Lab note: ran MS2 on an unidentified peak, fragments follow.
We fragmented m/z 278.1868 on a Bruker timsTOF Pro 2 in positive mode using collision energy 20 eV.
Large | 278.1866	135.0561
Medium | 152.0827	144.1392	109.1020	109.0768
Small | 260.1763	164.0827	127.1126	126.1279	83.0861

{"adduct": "[M+H]+", "formula": "C15H23N3O2", "smiles": "c1nc(C)ccc1NC(=O)NCC1CCOC1C(C)C", "name": "1-(6-methylpyridin-3-yl)-3-{[2-(propan-2-yl)oxolan-3-yl]methyl}urea"}
